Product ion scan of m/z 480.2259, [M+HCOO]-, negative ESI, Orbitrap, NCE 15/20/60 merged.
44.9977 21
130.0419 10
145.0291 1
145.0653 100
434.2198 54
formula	C24H29N5O3
smiles	CCc1ccc2occ(C(=O)NC3CCCN(c4cc(N5CCOCC5)ncn4)C3)c2c1
